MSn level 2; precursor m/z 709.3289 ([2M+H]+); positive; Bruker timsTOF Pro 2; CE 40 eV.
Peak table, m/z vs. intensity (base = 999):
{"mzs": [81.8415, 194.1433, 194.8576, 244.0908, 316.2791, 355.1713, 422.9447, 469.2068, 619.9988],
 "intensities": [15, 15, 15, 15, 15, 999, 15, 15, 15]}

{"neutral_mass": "354.1613", "formula": "C17H26N2O4S", "smiles": "COc1ccc(S(=O)(=O)CC(C)C(=O)NCCC2CCNC2)cc1"}
